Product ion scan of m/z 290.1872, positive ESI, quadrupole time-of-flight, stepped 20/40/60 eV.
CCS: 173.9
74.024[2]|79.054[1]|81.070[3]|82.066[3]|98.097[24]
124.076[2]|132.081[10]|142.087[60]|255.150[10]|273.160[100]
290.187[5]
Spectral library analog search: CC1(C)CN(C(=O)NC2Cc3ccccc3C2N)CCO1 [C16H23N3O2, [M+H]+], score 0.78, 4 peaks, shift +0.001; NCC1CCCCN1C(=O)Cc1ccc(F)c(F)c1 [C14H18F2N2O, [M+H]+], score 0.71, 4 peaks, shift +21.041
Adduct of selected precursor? [M+H]+
Neutral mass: 289.1790
State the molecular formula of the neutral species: C16H23N3O2
Which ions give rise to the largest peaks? 273.160 C16H21N2O2+, 142.087 C7H12NO2+, 98.097 C6H12N+
List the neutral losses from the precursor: H3N (ammonia) to 273.160
Determine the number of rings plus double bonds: 7
Output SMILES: CC1(O)CCN(C(=O)NC2Cc3ccccc3C2N)CC1
